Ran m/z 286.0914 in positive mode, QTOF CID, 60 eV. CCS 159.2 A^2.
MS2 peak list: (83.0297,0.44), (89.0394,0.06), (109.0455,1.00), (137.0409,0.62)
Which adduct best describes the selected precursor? [M+H]+
MolecularFormula: C13H16FNO3S
SMILES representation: Cc1ccc(C(=O)NCC2CCCS2(=O)=O)c(F)c1
